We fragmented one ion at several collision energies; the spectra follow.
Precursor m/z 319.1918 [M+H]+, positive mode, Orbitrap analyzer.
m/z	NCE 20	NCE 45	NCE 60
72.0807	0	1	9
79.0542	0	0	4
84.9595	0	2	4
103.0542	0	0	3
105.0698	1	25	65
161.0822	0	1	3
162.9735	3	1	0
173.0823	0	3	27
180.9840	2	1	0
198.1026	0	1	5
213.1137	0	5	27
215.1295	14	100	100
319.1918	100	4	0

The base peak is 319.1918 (C20H23N4+) when the collision energy is low and 215.1295 (C12H15N4+) when it is high.
{"fragments": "215.1295 C12H15N4+; 213.1137 C12H13N4+; 173.0823 C9H9N4+; 105.0698 C8H9+", "formula": "C20H22N4", "smiles": "CC(Nc1nc(N2CCCC2)nc2ccccc12)c1ccccc1", "name": "importazole"}
